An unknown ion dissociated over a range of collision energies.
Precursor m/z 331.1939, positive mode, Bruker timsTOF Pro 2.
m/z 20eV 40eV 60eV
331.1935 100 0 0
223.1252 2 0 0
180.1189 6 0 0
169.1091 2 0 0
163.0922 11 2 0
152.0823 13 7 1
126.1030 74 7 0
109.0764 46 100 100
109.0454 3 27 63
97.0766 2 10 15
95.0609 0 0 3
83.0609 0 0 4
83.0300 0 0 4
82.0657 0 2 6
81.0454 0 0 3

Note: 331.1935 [C18H24FN4O+] is the top peak at low CE, replaced by 109.0764 [C6H9N2+] once the energy is high.
1. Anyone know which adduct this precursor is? [M+H]+
2. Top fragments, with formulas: 163.0922 C11H12F+; 152.0823 C7H10N3O+; 126.1030 C6H12N3+; 109.0764 C6H9N2+; 109.0454 C7H6F+; 97.0766 C5H9N2+
3. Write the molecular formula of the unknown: C18H23FN4O
4. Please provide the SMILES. C(=O)(NCCc1ccnn1C)NCC1(c2ccc(F)cc2)CCC1
